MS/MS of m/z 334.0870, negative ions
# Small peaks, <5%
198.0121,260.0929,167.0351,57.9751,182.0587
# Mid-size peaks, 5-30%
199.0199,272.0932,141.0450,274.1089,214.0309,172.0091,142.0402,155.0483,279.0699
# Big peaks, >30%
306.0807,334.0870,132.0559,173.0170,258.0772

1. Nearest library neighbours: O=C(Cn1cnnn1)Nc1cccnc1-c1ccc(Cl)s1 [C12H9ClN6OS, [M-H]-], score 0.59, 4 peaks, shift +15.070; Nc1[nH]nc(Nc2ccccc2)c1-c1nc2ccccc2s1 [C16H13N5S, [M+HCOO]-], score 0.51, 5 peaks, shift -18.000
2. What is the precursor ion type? [M-H]-
3. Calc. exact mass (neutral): 335.0953
4. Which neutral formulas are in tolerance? C18H14ClN5 (+1.5 ppm), C16H13N7S (-3.1 ppm), C9H18N7O3PS (+4.0 ppm), C13H22NO5PS (-4.0 ppm); 43 CHNOPSFCl formulas within 5 ppm
5. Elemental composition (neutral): C16H13N7S
6. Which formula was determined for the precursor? C16H12N7S-
7. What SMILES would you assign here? Cc1cccnc1Nc1nc(-c2cccc(-n3cnnn3)c2)cs1
8. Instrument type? Orbitrap ID-X
9. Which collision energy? NCE 20/30/60 merged
